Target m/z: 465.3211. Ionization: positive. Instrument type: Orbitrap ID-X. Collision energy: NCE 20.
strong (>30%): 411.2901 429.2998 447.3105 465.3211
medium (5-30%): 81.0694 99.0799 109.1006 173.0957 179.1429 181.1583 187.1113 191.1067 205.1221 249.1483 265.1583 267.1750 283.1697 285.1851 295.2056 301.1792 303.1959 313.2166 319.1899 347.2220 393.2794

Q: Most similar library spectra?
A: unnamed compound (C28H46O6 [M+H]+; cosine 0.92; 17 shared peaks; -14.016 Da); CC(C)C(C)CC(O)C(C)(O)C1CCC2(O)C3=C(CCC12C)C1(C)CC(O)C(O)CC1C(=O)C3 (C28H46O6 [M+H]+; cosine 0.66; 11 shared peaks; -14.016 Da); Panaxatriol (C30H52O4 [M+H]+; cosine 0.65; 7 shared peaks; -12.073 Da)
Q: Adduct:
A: [M+H]+
Q: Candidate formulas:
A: C27H44O6 (+0.1 ppm), C21H37FN10O (+0.5 ppm), C20H41F5N4O2 (-2.5 ppm), C19H42FN8O2P (-3.0 ppm), C15H39F3N10O3 (-4.4 ppm); 28 CHNOPSFCl formulas within 5 ppm
Q: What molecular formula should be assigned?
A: C27H44O6
Q: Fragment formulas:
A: 447.3105 C27H43O5+; 429.2998 C27H41O4+; 411.2901 C27H39O3+; 249.1483 C15H21O3+; 181.1583 C12H21O+
Q: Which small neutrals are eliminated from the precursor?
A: H2O (water) to 447.3105; H4O2 (two waters) to 429.2998
Q: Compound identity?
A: Ponasterone A
Q: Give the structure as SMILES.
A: C12=CC(=O)C3CC(O)C(O)CC3(C)C1CCC1(C)C(C(C)(O)C(O)CCC(C)C)CCC21O
Q: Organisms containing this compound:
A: Taxus cuspidata, Taxus brevifolia, Pteridium aquilinum and others
